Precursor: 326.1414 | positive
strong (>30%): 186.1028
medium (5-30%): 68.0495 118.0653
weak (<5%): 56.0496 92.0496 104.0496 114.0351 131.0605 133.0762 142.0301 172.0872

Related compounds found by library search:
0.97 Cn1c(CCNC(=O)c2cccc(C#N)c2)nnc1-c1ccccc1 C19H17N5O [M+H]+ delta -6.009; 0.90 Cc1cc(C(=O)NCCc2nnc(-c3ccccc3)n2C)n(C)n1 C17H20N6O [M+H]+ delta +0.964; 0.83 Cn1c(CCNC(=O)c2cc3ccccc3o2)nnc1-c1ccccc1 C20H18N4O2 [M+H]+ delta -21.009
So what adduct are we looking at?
[M+H]+
What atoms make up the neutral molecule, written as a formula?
C17H16FN5O
Peak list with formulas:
186.1028 C11H12N3+
Structural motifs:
amide, benzene ring, pyridine, aryl fluoride
Elucidated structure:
Cn1c(CCNC(=O)c2ccc(F)cn2)nnc1-c1ccccc1
MS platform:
Orbitrap ID-X
Which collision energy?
60% (normalized)
